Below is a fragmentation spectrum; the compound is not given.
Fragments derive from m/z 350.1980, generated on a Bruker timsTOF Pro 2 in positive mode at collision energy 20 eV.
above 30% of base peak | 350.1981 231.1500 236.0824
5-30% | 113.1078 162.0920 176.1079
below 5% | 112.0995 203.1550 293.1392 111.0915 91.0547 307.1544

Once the [M+H]+ adduct is accounted for, M = 350.1980 - 1.0073 = 349.1907 Da.
Candidates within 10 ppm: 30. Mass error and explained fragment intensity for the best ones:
C12H25ClFN9 +0.5 ppm, 100%
C20H23N5O +1.3 ppm, 100%
C12H24F5N5O +1.8 ppm, 89%
C12H27N7O3S +3.2 ppm, 91%
C15H23F4N5 +5.1 ppm, 93%
Fragment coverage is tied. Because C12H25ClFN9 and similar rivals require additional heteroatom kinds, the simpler C20H23N5O is chosen (+1.3 ppm; RDBE 12).
With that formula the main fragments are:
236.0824 C14H10N3O+, loss of C6H14N2
231.1500 C14H19N2O+, loss of C6H5N3
176.1079 C11H14NO+, loss of C9H10N4
162.0920 C10H12NO+, loss of C10H12N4
113.1078 C6H13N2+, loss of C14H11N3O
Likely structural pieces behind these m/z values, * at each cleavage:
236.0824 *C(=O)c1ccc(Cn2nnc3ccccc32)cc1
231.1500 *Cc1ccc(C(=O)N2CCN(C)CC2C)cc1
113.1078 *N1CCN(C)CC1C
Final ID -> CC1CN(C)CCN1C(=O)c1ccc(Cn2nnc3ccccc32)cc1 | C20H23N5O
